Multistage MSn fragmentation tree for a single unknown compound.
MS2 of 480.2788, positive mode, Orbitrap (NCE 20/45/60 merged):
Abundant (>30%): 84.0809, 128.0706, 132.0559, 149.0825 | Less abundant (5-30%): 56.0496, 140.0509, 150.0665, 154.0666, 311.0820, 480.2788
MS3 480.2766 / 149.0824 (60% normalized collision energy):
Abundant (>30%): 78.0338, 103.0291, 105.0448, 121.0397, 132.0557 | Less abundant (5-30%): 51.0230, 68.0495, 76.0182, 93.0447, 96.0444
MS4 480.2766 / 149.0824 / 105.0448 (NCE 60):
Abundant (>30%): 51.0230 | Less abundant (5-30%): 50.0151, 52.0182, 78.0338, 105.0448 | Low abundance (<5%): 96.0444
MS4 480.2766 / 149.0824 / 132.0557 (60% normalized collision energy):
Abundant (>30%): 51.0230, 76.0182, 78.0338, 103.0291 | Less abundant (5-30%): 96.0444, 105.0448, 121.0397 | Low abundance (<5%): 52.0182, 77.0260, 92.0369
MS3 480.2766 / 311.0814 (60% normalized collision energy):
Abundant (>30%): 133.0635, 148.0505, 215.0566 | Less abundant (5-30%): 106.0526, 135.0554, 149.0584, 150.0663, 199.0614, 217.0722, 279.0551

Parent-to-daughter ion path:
C27H35FN5O2+, minus C20H26FNO2 gives C7H9N4+, minus CH4N2 gives C6H5N2+
C27H35FN5O2+, minus C20H26FNO2 gives C7H9N4+, minus H3N gives C7H6N3+
What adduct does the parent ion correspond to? [M+H]+. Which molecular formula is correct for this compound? C27H34FN5O2. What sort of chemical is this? Steroids and steroid derivatives / Androstane steroids. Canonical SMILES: CN1C(=O)C(F)=CC2(C)C3CCC4(C)C(C(=O)NCc5nc6ncccc6[nH]5)CCC4C3CCC12.
